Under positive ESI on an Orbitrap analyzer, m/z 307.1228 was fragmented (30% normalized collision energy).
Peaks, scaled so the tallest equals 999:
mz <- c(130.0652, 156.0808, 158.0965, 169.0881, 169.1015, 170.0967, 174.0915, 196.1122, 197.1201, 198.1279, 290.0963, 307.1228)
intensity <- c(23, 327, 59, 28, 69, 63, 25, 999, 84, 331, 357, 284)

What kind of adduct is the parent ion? [M+H]+. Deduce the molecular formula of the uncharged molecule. C14H18N4O2S. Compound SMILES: C(CS(N)(=O)=O)c1cn(-c2cccc3c2CCCC3)nn1.
